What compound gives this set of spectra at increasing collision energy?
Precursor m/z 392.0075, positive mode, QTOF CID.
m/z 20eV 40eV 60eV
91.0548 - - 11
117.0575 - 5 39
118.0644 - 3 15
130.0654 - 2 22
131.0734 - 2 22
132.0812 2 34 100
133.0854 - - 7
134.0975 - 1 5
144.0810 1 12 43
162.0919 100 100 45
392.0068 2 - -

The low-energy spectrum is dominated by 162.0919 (C10H12NO+), the high-energy spectrum by 132.0812 (C9H10N+).
- Name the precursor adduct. [M+H]+
- Deduce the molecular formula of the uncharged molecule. C16H14BrN3O2S
- Candidate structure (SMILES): OCC1CN(Cc2nnc(-c3ccc(Br)s3)o2)c2ccccc21
